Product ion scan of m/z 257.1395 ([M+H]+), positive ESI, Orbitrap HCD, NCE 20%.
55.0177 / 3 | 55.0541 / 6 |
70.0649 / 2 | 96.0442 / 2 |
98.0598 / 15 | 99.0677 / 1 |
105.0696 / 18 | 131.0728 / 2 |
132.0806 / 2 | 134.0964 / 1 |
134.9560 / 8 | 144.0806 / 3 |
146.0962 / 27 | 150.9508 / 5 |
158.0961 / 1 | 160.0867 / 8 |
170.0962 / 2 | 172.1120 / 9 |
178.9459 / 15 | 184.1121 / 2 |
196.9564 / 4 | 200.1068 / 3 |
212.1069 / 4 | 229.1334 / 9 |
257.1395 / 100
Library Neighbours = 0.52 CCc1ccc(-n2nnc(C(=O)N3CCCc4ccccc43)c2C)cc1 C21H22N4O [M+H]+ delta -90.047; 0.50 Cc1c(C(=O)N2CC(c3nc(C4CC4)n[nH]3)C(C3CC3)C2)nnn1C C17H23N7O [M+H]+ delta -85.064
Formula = C14H16N4O
Fragments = 160.0867 C9H10N3+, 98.0598 C5H8NO+, 55.0541 C4H7+
Smiles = Cc1ccc(-c2cn(CC3CNC(=O)C3)nn2)cc1
